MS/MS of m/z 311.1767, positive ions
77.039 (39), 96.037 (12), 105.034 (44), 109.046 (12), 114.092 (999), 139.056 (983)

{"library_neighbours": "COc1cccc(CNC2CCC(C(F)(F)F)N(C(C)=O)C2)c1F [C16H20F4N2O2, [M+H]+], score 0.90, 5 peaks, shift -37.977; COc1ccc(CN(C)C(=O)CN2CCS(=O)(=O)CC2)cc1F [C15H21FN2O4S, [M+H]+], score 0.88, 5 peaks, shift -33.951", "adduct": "[M+H]+", "candidate_formulas": "C16H23FN2O3 (+0.5 ppm), C9H23FN8OS (-1.7 ppm), C14H28FO4P (-4.8 ppm); 25 CHNOPSFCl formulas within 10 ppm", "formula": "C16H23FN2O3", "precursor_ion": "C16H24FN2O3+", "smiles": "COc1ccc(CN(C)C(=O)CN2CCOCC2C)cc1F", "instrument": "Bruker timsTOF Pro 2", "collision_energy": "40 eV", "ccs": "174.5"}
